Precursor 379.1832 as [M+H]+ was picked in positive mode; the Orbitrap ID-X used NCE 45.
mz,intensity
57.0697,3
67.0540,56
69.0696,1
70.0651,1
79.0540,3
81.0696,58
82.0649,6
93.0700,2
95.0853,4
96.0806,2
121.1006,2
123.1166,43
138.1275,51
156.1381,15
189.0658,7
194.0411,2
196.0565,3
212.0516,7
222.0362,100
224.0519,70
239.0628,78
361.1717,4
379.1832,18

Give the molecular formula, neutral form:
C20H24F2N2O3
Which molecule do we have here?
HPGDS inhibitor 2
Proposed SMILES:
CC(C)(O)C1CCC(NC(=O)c2cnc3cc(OC(F)F)ccc3c2)CC1
